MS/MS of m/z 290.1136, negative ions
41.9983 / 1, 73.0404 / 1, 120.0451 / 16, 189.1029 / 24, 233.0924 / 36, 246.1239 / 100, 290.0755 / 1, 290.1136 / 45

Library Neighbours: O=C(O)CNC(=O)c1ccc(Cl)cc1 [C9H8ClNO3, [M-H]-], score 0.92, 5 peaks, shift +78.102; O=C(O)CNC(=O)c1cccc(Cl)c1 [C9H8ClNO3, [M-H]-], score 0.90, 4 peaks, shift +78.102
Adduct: [M-H]-
Candidate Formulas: C9H18ClN7O2 (-0.6 ppm), C9H17F4N3O3 (+0.9 ppm), C15H18FN3S (+1.1 ppm), C11H21ClF3NO2 (-1.4 ppm), C14H17N3O4 (-3.5 ppm); 11 CHNOPSFCl formulas within 5 ppm
Formula: C14H17N3O4
Fragments: 246.1239 C13H16N3O2-, 233.0924 C12H13N2O3-, 189.1029 C11H13N2O-
Smiles: NCC(=O)N1CC(NC(=O)c2ccccc2)CC1C(=O)O
Name: Danegaptide
Instrument: Orbitrap ID-X
Collision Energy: 20% (normalized)
